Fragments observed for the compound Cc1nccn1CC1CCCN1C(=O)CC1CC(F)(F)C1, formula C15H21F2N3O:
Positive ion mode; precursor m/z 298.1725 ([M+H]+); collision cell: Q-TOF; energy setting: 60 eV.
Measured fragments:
84.0808 100
85.0450 33
77.0201 20
152.1071 16
216.1190 11
91.0352 7
82.0651 4
105.0520 3
67.0545 2
97.0453 2
65.0390 2
Collision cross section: 167.2
